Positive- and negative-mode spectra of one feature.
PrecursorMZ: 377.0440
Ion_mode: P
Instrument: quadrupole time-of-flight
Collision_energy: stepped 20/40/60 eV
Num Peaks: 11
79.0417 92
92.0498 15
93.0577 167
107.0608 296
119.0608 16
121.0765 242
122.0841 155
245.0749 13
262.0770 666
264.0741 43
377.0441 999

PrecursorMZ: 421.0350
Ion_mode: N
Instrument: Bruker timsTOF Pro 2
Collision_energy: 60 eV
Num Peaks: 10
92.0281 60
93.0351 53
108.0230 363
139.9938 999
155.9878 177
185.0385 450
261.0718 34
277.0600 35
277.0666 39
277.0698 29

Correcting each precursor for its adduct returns 376.0367 from 377.0440 as [M+H]+, 376.0368 from 421.0350 as [M+HCOO]-.
Formula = C14H14F2N2O4S2
Fragments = from the [M+H]+ precursor, 262.0770 C13H14N2O2S+, 122.0841 C7H10N2+, 121.0765 C7H9N2+, 107.0608 C6H7N2+, 93.0577 C6H7N+
Smiles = CN(Cc1cccnc1)S(=O)(=O)c1ccc(S(=O)(=O)C(F)F)cc1
